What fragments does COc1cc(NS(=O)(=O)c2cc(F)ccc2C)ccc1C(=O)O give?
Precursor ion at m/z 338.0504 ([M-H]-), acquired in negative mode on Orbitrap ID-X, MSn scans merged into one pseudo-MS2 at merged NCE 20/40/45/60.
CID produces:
|mass|rel_int|
|---|---|
|80.0268|3.6|
|107.0378|45.8|
|122.0611|11.5|
|147.0616|2.0|
|154.9968|2.4|
|188.0641|24.6|
|212.0517|14.2|
|214.0673|40.0|
|215.0747|3.3|
|230.0985|5.0|
|294.0604|29.3|
|338.0504|100.0|
